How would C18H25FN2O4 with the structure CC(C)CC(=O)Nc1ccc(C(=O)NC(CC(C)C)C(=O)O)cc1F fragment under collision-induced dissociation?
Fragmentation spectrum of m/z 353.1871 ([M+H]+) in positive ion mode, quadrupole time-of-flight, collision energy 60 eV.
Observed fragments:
83.028 6
90.034 18 C6H4N+
110.041 79 C6H5FN+
138.036 100 C7H5FNO+
CCS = 216.8
